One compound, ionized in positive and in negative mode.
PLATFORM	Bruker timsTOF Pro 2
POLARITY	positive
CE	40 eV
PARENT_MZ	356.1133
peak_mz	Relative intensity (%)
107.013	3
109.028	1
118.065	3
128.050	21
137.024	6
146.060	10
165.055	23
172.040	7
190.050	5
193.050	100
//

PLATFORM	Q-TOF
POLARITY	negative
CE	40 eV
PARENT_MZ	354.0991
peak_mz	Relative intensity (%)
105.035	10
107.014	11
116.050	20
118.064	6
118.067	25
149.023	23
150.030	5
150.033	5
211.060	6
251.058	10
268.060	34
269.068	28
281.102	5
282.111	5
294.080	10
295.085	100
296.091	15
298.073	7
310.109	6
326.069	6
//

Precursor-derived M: 355.1060 from 356.1133 as [M+H]+, 355.1064 from 354.0991 as [M-H]-.
Which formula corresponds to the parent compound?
C19H17NO6
Formula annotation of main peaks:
from the [M-H]- precursor, 295.085 C17H13NO4-; 269.068 C15H11NO4-; 268.060 C15H10NO4-; 149.023 C8H5O3-; 118.067 C8H8N-
Candidate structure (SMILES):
COc1cc(C(=O)N2CCc3cc(C(=O)O)ccc32)cc2c1OCCO2
Common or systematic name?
1-(8-methoxy-2,3-dihydro-1,4-benzodioxine-6-carbonyl)-2,3-dihydro-1H-indole-5-carboxylic acid
